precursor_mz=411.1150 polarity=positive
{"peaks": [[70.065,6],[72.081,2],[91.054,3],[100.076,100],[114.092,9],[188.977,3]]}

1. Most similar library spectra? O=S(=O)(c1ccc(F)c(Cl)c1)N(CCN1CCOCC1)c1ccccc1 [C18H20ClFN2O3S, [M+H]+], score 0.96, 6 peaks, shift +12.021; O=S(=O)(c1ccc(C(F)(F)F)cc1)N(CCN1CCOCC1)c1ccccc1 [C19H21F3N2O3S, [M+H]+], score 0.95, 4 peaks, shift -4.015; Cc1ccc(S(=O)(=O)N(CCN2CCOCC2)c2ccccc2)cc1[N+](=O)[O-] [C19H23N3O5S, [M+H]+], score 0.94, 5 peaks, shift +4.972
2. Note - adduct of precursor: [M+H]+
3. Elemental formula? C19H23ClN2O4S
4. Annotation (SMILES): COc1ccc(S(=O)(=O)N(CCN2CCOCC2)c2ccccc2)cc1Cl
5. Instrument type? Bruker timsTOF Pro 2
6. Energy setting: 60 eV
7. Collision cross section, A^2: 192.5
